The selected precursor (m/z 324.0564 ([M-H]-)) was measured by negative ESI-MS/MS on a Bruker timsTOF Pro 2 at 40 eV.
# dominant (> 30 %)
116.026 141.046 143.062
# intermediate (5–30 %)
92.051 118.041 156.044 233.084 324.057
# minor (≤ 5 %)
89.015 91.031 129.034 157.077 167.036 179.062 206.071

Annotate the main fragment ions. 143.062 C9H7N2-, 141.046 C9H5N2-, 118.041 C6H4N3-, 116.026 C6H2N3-. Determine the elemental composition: C15H11N5O2S. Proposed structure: N#Cc1ccnc(NS(=O)(=O)c2cnn(-c3ccccc3)c2)c1.
